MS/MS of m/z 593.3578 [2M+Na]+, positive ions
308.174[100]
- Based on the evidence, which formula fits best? C17H23N3O
- Annotated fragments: 308.174 C17H23N3NaO+
- MS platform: Bruker timsTOF Pro 2
- Which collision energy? 40 eV
- CCS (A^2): 250.1
